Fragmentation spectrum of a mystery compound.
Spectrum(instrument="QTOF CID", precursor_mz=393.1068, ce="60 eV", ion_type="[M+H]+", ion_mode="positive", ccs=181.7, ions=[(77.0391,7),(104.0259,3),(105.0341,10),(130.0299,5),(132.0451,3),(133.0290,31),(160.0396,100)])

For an [M+H]+ ion, the uncharged species has mass 393.1068 - 1.0073 = 392.0995 Da.
Accurate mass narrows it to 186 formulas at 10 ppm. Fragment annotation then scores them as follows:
C16H16F4N2O5 0.0 ppm, 100%
C14H13FN8O5 +0.6 ppm, 100%
C15H17N6O5P -0.7 ppm, 100%
C19H15F3N2O4 +2.9 ppm, 100%
Although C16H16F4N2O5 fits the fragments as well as C19H15F3N2O4 does, the formula is C19H15F3N2O4 (+2.9 ppm, RDBE 12).
Annotated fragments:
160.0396 C9H6NO2+, loss of C10H10F3NO2
133.0290 C8H5O2+, loss of C11H11F3N2O2
77.0391 C6H5+, loss of C13H11F3N2O4; phenyl
Which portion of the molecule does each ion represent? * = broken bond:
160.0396 *CN1C(=O)c2ccccc2C1=O
133.0290 *C(=O)c1ccccc1C(*)=O
Structure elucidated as COc1ccc(N(CC(F)(F)F)C(=O)CN2C(=O)c3ccccc3C2=O)cc1; its formula is C19H15F3N2O4.
